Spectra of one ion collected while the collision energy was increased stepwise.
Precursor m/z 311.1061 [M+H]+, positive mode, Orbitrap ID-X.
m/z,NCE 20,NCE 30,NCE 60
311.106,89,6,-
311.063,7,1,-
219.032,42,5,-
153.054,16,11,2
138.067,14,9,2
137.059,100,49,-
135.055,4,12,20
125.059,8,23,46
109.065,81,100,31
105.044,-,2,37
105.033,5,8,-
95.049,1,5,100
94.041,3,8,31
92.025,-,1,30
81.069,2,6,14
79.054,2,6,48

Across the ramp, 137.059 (C8H9O2+) is the base peak at the low end and 95.049 (C6H7O+) at the high end.
Dominant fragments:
138.067 C8H10O2+, 137.059 C8H9O2+, 125.059 C7H9O2+, 109.065 C7H9O+, 95.049 C6H7O+, 94.041 C6H6O+, 92.025 C6H4O+, 81.069 C6H9+
From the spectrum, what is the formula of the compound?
C14H18N2O4S
Suggested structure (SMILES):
CCCc1nccn1S(=O)(=O)c1cc(OC)ccc1OC
Identified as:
1-(2,5-Dimethoxy-benzenesulfonyl)-2-propyl-1H-imidazole
